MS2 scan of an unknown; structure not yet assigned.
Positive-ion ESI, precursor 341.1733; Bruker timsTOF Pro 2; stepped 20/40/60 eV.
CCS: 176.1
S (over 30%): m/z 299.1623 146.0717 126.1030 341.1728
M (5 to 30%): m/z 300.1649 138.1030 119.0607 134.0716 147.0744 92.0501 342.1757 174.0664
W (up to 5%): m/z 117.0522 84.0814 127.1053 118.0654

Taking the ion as [M+H]+, the neutral mass is 341.1733 - 1.0073 = 340.1660 Da.
45 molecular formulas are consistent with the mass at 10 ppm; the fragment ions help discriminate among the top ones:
C14H21FN6O3 +0.3 ppm, 90%
C17H20N6O2 +3.7 ppm, 90%
C12H21ClN10 +6.2 ppm, 87%
Candidate C17H20N6O2 preferred (+3.7 ppm, RDBE 11); candidates such as C14H21FN6O3 achieve the same coverage only with more heteroatom kinds.
Product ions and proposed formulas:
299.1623 C15H19N6O+, loss of ketene (C2H2O)
174.0664 C9H8N3O+, loss of C8H13N3O
146.0717 C8H8N3+, loss of C9H13N3O2
138.1030 C7H12N3+, loss of C10H9N3O2
134.0716 C7H8N3+, loss of C10H13N3O2
126.1030 C6H12N3+, loss of C11H9N3O2
119.0607 C7H7N2+, loss of C10H14N4O2
92.0501 C6H6N+, loss of C11H15N5O2
Formula C17H20N6O2 - structure CC(=O)N1CCCC(c2noc(Cn3ncc4cc(C)cnc43)n2)C1.
No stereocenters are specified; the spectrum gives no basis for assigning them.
